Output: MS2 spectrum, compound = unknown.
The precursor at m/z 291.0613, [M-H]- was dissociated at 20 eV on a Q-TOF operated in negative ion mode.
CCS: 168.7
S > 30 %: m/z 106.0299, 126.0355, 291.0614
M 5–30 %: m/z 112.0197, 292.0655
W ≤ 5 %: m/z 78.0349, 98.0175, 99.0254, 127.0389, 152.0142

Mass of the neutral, [M-H]- basis: 291.0613 + 1.0073 = 292.0686 Da
There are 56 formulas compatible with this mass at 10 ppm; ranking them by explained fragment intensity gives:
C7H13FN8S2 -1.0 ppm, 96%
C13H12N2O6 -3.3 ppm, 96%
C9H8F4N6O -3.4 ppm, 96%
C14H16N2OS2 -6.3 ppm, 96%
C14H13FN2O2S +1.4 ppm, 94%
Although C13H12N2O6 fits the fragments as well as C14H13FN2O2S does, the formula is C14H13FN2O2S (+1.4 ppm, RDBE 9).
Fragment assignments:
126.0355 C6H5FNO-, loss of C8H7NOS
112.0197 C8H2N-, loss of C6H10FNO2S
106.0299 C6H4NO-, loss of C8H8FNOS
78.0349 C5H4N-, loss of C9H8FNO2S
These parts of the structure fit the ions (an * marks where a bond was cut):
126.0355 *Cn1cc(F)ccc1=O
106.0299 *Cn1cc(*)ccc1=O
These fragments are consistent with 2-(5-fluoro-2-oxo-1,2-dihydropyridin-1-yl)-N-[3-(methylsulfanyl)phenyl]acetamide, C14H13FN2O2S (CSc1cccc(NC(=O)Cn2cc(F)ccc2=O)c1).
